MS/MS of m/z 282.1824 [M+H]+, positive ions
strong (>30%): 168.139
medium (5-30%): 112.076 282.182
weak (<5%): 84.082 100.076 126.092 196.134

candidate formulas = C11H24FN3O4 (+0.1 ppm), C12H28NO4P (-1.7 ppm), C14H23N3O3 (+4.2 ppm), C14H23F4N (-5.5 ppm); 11 CHNOPSFCl formulas within 10 ppm
formula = C14H23N3O3
fragments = 168.139 C10H18NO+, 112.076 C6H10NO+
groups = lactam; methoxy
smiles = COCc1noc(C(CC(C)C)N2CCCCC2=O)n1
name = 1-{1-[3-(methoxymethyl)-1,2,4-oxadiazol-5-yl]-3-methylbutyl}piperidin-2-one
instrument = Bruker timsTOF Pro 2
collision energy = 20 eV
